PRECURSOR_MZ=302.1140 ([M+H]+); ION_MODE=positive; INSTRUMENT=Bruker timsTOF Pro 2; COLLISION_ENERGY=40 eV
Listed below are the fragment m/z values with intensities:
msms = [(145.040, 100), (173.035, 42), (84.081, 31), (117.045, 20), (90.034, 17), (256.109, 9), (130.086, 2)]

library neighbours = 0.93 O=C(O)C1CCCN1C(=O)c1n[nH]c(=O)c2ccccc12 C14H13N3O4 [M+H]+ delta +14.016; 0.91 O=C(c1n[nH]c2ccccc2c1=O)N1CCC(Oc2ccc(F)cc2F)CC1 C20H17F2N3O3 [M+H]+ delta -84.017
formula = C15H15N3O4
neutral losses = CH2O2 (formic acid (or H2O + CO)) to 256.109
smiles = O=C(O)C1CCCCN1C(=O)c1n[nH]c(=O)c2ccccc12
